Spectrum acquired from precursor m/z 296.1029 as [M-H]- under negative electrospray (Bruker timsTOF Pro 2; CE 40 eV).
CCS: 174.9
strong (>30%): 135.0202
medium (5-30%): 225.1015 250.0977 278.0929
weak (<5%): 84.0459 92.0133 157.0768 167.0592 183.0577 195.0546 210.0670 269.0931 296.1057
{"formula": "C16H15N3O3", "fragments": "278.0929 C16H12N3O2-; 250.0977 C15H12N3O-; 135.0202 C6H3N2O2-", "rdbe": "11", "smiles": "O=C(Nc1ncccc1O)c1cccc(N2CCCC2=O)c1"}
